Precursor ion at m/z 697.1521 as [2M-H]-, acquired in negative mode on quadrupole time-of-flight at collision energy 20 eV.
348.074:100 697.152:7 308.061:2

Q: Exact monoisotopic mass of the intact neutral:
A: 349.0796
Q: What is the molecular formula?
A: C14H17F2NO5S
Q: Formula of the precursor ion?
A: C28H33F4N2O10S2-
Q: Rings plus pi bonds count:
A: 6
